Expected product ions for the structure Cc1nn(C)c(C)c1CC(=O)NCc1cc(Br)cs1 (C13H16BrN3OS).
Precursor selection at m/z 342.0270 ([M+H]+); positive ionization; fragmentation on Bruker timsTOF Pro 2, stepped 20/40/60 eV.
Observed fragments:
> 69.9873=32
> 82.0654=59
> 94.9953=30 "C5H3S+"
> 96.0030=263 "C5H4S+"
> 109.0767=20 "C6H9N2+"
> 123.0922=369 "C7H11N2+"
> 151.0872=42 "C8H11N2O+"
> 174.9221=999 "C5H4BrS+"
> 342.0277=634 "C13H17BrN3OS+"
CCS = 173.9
